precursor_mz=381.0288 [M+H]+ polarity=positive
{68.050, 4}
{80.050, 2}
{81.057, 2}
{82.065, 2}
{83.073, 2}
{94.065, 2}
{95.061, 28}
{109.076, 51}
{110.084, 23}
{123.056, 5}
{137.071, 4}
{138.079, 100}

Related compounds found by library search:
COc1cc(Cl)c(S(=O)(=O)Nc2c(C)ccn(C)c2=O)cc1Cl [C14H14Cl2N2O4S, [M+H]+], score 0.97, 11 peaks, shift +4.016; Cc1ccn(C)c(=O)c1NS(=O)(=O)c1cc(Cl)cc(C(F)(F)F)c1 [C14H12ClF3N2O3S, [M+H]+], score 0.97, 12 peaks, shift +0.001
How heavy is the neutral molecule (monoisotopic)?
380.0209
Formulas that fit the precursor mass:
C14H12ClF3N2O3S (+1.6 ppm), C15H19ClFO2PS2 (-5.6 ppm), C9H10ClF5N6OS (-8.0 ppm), C12H6ClFN8O4 (+8.1 ppm), C21H10ClFO4 (-9.6 ppm); 207 CHNOPSFCl formulas within 10 ppm
Best-fit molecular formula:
C14H12ClF3N2O3S
Any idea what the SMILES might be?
Cc1ccn(C)c(=O)c1NS(=O)(=O)c1cc(C(F)(F)F)ccc1Cl
Instrument:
Bruker timsTOF Pro 2
Collision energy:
60 eV
Collision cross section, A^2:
172.6
